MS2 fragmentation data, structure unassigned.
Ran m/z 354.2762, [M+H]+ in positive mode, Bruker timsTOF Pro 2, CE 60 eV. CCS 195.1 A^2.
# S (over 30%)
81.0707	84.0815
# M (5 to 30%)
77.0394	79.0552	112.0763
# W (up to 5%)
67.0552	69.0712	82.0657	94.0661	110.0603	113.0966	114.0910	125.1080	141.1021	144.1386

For [M+H]+ the neutral molecule weighs 354.2762 - 1.0073 = 353.2689.
14 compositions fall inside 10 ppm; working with C19H35N3O3 (+3.1 ppm; RDBE 4).
Assigned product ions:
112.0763 C6H10NO+, loss of C13H26N2O2
84.0815 C5H10N+, loss of C14H26N2O3; tetrahydropyridinium (piperidine type)
82.0657 C5H8N+, loss of C14H28N2O3
81.0707 C6H9+, loss of C13H27N3O3
79.0552 C6H7+, loss of C13H29N3O3
77.0394 C6H5+, loss of C13H31N3O3
Formula C19H35N3O3 - structure COC1CCC(N(C)C(=O)C2CCCN(C(=O)NCC(C)C)C2)CC1.
